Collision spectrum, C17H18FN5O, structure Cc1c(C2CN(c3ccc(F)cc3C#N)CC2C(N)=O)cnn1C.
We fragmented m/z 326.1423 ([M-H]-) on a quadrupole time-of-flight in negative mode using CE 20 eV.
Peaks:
mz 178.098 abund 1.000,
mz 326.144 abund 0.102,
mz 135.036 abund 0.096,
mz 135.091 abund 0.065,
mz 255.104 abund 0.022
CCS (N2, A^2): 180.4
